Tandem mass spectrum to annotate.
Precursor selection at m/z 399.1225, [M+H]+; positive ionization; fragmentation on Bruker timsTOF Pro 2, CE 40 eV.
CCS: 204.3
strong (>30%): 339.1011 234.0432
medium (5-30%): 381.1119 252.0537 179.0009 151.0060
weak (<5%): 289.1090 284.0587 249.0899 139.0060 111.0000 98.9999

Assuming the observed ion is [M+H]+, M is 399.1225 - 1.0073 = 398.1152 Da.
Elemental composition C20H19ClN4O3 (+1.6 ppm, RDBE 13), picked from 188 formulas within 10 ppm.
Subformula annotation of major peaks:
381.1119 C20H18ClN4O2+, loss of water (H2O)
339.1011 C18H16ClN4O+, loss of C2H4O2
234.0432 C11H9ClN3O+, loss of C9H11NO2
111.0000 C6H4Cl+, loss of C14H16N4O3
Substructures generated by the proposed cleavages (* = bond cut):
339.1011 *Cc1cccc(NC(=O)c2nc(CC)n(-c3ccccc3Cl)n2)c1
234.0432 *C(=O)c1nc(CC)n(-c2ccccc2Cl)n1
111.0000 *c1ccccc1Cl
Record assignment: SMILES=CCc1nc(C(=O)Nc2cccc(CC(=O)OC)c2)nn1-c1ccccc1Cl; formula=C20H19ClN4O3
